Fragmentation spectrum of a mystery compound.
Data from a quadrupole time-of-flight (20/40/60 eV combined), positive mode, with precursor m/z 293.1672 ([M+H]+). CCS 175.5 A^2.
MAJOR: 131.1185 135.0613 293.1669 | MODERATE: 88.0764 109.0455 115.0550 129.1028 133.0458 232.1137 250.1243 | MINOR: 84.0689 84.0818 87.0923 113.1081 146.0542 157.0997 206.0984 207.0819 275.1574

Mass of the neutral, [M+H]+ basis: 293.1672 - 1.0073 = 292.1599 Da
Mass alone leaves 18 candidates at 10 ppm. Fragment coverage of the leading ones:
C16H21FN2O2 +4.2 ppm, 98%
C19H20N2O +8.1 ppm, 65%
C9H18F2N8O +9.4 ppm, 60%
The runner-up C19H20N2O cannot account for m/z 135.0613, which C16H21FN2O2 explains as C9H8F+.
Selected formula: C16H21FN2O2 (error +4.2 ppm, RDBE 7).
Assigned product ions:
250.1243 C14H17FNO2+, loss of C2H5N
232.1137 C14H15FNO+, loss of C2H7NO
135.0613 C9H8F+, loss of C7H14N2O2
133.0458 C9H6F+, loss of C7H16N2O2
131.1185 C6H15N2O+, loss of C10H7FO
109.0455 C7H6F+, loss of C9H16N2O2; fluorobenzyl
88.0764 C4H10NO+, loss of C12H12FNO
Matched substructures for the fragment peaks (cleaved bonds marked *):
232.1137 *CCN(CC*)C(=O)CC=Cc1ccc(F)cc1
135.0613 *CC=Cc1ccc(F)cc1
133.0458 *CC=Cc1ccc(F)cc1
131.1185 *N1CCN(CCO)CC1
Output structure O=C(CC=Cc1ccc(F)cc1)N1CCN(CCO)CC1, formula C16H21FN2O2.
